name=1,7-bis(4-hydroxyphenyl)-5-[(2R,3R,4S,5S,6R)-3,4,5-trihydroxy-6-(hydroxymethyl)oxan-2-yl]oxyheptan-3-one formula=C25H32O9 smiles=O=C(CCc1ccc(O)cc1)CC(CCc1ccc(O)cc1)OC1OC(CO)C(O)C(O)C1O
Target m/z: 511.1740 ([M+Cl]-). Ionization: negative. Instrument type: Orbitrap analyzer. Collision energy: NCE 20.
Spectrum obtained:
{"ions": [[59.0137, 61, "C2H3O2-"], [71.0137, 45, "C3H3O2-"], [89.0243, 163, "C3H5O3-"], [101.0243, 50, "C4H5O3-"], [113.0244, 38, "C5H5O3-"], [119.0349, 82, "C4H7O4-"], [131.0348, 23, "C5H7O4-"], [143.0348, 53, "C6H7O4-"], [161.0453, 66, "C6H9O5-"], [179.0557, 334, "C6H11O6-"], [295.1318, 999], [511.1707, 32]]}
